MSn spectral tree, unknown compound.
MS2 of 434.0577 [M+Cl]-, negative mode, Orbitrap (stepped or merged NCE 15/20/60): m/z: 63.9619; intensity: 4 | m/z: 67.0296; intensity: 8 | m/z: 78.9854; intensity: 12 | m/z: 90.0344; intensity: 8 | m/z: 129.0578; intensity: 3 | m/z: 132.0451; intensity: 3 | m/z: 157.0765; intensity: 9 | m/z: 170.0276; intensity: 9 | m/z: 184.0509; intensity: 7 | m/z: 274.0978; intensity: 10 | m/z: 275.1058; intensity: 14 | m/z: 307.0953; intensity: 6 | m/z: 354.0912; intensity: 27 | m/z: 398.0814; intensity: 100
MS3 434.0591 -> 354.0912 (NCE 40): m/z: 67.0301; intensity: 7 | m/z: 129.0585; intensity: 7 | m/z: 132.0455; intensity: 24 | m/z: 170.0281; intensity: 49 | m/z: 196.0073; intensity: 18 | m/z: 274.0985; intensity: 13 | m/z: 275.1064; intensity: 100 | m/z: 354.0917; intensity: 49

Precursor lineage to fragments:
C19H17ClN3O5S- -(CHClO2)-> C18H16N3O3S-
{"formula": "C19H17N3O5S", "smiles": "C(=O)(O)c1cc(NC(=O)c2ccc(Cn3cccn3)cc2)cc(S(C)(=O)=O)c1"}
